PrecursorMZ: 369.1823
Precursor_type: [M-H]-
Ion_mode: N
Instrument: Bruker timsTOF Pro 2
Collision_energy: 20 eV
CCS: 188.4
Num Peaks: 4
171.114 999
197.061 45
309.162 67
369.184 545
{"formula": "C21H26N2O4", "smiles": "COc1ccc2cccc(CC(=O)N3CCC(N(C)CC(=O)O)CC3)c2c1", "name": "2-({1-[2-(7-methoxynaphthalen-1-yl)acetyl]piperidin-4-yl}(methyl)amino)acetic acid"}
